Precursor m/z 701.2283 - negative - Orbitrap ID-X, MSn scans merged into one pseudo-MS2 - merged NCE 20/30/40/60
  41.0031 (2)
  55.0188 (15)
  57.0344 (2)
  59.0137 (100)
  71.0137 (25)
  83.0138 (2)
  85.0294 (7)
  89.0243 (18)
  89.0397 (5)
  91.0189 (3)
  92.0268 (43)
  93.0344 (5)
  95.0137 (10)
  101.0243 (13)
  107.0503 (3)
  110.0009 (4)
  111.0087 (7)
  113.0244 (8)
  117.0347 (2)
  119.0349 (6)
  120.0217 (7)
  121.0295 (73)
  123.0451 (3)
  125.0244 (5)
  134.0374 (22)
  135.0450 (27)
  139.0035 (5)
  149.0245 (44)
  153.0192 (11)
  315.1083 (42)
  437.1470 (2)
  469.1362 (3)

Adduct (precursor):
[M-H]-
What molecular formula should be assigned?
C31H42O18
Proposed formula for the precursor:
C31H41O18-
Which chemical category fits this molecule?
Lipids and lipid-like molecules / Saccharolipids
Substructure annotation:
ester, phenol, alcohol, methoxy, glycoside, benzene ring
In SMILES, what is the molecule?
CC=C1C(OC2OC(CO)C(O)C(O)C2O)OC=C(C(=O)OC)C1CC(=O)OCC1OC(OCCc2ccc(O)c(O)c2)C(O)C(O)C1O
Identified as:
Neonuezhenide
Typical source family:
Oleaceae
